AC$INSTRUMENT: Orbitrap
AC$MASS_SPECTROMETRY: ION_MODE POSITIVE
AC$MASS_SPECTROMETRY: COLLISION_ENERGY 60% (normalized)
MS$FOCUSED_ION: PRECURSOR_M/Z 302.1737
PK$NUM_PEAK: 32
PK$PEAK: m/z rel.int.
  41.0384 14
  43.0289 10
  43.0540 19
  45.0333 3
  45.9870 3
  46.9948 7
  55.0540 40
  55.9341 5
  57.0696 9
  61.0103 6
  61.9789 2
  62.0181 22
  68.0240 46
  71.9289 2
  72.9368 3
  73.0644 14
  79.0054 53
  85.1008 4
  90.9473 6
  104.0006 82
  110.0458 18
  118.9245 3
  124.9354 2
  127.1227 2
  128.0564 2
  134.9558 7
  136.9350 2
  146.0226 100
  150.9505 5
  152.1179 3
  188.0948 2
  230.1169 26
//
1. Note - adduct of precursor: [M+H]+
2. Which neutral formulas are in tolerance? C13H24ClN5O (-1.7 ppm), C16H25F2NS (-3.8 ppm), C14H19N7O (+4.4 ppm), C18H23NO3 (-4.5 ppm), C9H25FN5O3P (-4.9 ppm); 10 CHNOPSFCl formulas within 5 ppm
3. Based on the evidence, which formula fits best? C13H24ClN5O
4. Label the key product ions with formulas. 230.1169 C9H17ClN5+, 146.0226 C3H5ClN5+, 110.0458 C3H4N5+, 73.0644 C4H9O+, 57.0696 C4H9+, 55.0540 C4H7+, 43.0540 C3H7+, 41.0384 C3H5+
5. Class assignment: Organoheterocyclic compounds > Triazines > Aminotriazines
6. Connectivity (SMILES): c1(Cl)nc(NCCCCCC)nc(NC(C)(C)CO)n1
